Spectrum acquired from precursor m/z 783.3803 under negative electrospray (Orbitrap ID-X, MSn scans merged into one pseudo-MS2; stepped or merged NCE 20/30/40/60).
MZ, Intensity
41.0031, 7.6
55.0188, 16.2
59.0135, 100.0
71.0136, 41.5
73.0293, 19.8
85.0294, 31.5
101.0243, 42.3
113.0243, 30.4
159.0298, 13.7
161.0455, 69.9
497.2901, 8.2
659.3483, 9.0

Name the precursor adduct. [M+HCOO]-. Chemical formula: C38H58O14. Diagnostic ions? 113.0243 = hexuronic-acid or hexose ring fragment, 59.0135 = acetate or sugar cross-ring ion. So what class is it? Steroids and steroid derivatives / Steroid lactones. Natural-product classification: Terpenoids / Steroids. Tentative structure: COC1CC(OC2CCC3(C)C(CCC4C3CCC3(C)C(C5=CC(=O)OC5)C(OC(C)=O)CC43O)C2)OC(C)C1OC1OC(CO)C(O)C(O)C1O. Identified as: Urechitoxin.
